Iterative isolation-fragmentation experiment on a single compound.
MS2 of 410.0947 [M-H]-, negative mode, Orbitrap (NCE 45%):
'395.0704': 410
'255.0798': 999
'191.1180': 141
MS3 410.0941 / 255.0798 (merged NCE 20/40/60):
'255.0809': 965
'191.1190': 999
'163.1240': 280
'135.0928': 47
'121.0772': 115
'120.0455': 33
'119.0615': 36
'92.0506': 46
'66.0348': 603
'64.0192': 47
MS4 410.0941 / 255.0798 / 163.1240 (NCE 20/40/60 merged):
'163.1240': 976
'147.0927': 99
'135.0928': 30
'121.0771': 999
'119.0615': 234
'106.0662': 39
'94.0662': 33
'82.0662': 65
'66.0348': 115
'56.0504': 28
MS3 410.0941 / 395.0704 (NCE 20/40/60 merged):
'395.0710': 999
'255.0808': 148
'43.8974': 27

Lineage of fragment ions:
C18H21ClN3O4S-, minus CH3 gives C17H18ClN3O4S-
Q: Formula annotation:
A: C18H22ClN3O4S
Q: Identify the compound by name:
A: N-(3-CHLORO-4-METHOXYPHENYL)-1-OXO-2-(PROPAN-2-YL)-1H,2H,3H,4H,5H-PYRROLO[1,2-A][1,4]DIAZEPINE-8-SULFONAMIDE
Q: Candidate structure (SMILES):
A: C(C)(C)N1CCCn2cc(S(=O)(=O)Nc3ccc(OC)c(Cl)c3)cc2C1=O
